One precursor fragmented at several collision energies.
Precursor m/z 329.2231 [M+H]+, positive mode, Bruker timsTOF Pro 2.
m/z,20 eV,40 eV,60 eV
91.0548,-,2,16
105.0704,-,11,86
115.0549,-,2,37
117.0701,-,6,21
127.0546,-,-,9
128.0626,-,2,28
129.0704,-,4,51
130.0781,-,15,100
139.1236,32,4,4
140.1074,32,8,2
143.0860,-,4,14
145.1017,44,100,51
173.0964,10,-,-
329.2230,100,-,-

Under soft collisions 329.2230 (C20H29N2O2+) leads; under hard collisions 130.0781 (C10H10+) leads.
FRAGMENTS	145.1017 C11H13+, 143.0860 C11H11+, 140.1074 C8H14NO+, 139.1236 C8H15N2+, 130.0781 C10H10+, 129.0704 C10H9+, 128.0626 C10H8+, 117.0701 C9H9+
FORMULA	C20H28N2O2
SMILES	Cc1cc(C)cc(C2(C(=O)NCC(C)CN3CCCC3=O)CC2)c1
